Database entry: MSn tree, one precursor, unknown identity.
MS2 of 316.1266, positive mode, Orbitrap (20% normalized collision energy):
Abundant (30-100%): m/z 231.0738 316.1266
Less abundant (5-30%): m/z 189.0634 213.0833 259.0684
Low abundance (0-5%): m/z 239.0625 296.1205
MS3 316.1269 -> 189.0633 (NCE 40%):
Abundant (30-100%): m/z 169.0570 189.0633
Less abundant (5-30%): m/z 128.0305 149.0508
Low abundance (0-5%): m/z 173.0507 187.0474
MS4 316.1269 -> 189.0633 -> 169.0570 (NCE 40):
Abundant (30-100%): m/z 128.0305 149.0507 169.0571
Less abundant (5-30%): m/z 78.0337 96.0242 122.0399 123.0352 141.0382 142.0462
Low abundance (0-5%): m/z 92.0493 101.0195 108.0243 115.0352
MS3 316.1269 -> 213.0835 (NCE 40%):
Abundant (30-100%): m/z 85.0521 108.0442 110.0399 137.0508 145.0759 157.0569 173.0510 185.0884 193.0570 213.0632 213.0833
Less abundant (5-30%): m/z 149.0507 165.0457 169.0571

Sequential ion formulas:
C14H17F3N3O2+ -(C6H9NO2)-> C8H8F3N2+ -(FH)-> C8H7F2N2+
C14H17F3N3O2+ -(C4H6FNO)-> C10H11F2N2O+
adduct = [M+H]+
formula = C14H16F3N3O2
smiles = C1CC1NC(=O)C1CN(c2ncccc2C(F)(F)F)CCO1
